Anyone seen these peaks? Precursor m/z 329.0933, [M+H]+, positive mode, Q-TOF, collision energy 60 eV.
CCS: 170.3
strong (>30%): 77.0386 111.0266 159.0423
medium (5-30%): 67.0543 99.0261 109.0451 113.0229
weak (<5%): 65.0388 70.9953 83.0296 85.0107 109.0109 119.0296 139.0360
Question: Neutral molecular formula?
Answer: C15H15F3N2OS
Question: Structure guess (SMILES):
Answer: O=C(NCCc1cccs1)NCc1ccc(C(F)(F)F)cc1
